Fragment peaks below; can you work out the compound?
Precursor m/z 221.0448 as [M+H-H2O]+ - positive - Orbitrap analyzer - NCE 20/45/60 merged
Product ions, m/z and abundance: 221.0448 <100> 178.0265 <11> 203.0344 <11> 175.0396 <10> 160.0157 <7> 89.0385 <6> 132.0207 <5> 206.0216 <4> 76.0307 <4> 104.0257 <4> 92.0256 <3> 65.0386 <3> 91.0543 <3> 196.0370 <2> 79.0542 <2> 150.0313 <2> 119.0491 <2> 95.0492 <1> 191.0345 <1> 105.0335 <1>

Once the [M+H-H2O]+ adduct is accounted for, M = 221.0448 + 17.0033 = 238.0481 Da.
Formula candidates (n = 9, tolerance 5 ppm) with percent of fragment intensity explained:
C11H10O6 +1.5 ppm, 100%
C9H12F2O3S +2.4 ppm, 94%
C12H6N4O2 -4.1 ppm, 25%
The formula C11H10O6 best accounts for the observed fragments, at +1.5 ppm and RDBE 7.
Fragment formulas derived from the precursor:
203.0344 C11H7O4+, loss of water (H2O)
178.0265 C9H6O4+, loss of C2H3O
175.0396 C10H7O3+, loss of formic acid (or H2O + CO) (CH2O2)
160.0157 C9H4O3+, loss of C2H5O2
89.0385 C7H5+, loss of C4H4O5
The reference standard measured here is 8-Hydroxy-6-methoxy-1-oxo-3,4-dihydroisochromene-7-carboxylic acid, C11H10O6, COc1cc2c(c(O)c1C(=O)O)C(=O)OCC2.
What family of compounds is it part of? Benzene and substituted derivatives / Benzoic acids and derivatives
